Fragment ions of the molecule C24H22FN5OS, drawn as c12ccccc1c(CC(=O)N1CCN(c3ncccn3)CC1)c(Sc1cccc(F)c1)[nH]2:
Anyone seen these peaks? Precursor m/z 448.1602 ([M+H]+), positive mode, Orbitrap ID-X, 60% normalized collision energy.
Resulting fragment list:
122.0708 84 C6H8N3+
130.0646 12 C9H8N+
165.1131 16 C8H13N4+
222.0707 15
223.0788 28
236.0526 12 C15H10NS+
239.0326 15 C15H8FS+
254.0432 23 C15H9FNS+
256.0587 100 C15H11FNS+
